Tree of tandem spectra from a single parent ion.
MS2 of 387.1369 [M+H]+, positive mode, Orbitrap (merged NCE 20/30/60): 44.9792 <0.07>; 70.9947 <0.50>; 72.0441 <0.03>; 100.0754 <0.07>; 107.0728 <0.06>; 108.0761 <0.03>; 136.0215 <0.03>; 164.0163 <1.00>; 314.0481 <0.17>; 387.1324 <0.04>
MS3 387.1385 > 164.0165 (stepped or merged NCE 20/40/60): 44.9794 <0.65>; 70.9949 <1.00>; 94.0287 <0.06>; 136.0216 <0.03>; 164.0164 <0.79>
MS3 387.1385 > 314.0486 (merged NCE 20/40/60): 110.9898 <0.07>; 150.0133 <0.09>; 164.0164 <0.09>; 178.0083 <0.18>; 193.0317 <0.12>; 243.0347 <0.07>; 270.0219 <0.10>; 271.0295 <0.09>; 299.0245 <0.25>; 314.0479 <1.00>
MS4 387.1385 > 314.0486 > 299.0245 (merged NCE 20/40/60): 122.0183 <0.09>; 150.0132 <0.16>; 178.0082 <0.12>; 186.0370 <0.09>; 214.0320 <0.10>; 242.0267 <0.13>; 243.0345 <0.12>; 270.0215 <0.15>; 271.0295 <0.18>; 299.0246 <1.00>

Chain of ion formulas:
C20H23N2O4S+ -(C12H17NO3)-> C8H6NOS+
C20H23N2O4S+ -(C4H11N)-> C16H12NO4S+ -(CH3)-> C15H9NO4S+
Question: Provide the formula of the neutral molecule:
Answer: C20H22N2O4S
Question: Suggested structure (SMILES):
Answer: C(Oc1ccc(C(=O)N(CC)CC)cc1OC)c1csc(-c2ccco2)n1
Question: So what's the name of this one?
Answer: N,N-diethyl-4-{[2-(2-furyl)-1,3-thiazol-4-yl]methoxy}-3-methoxybenzamide
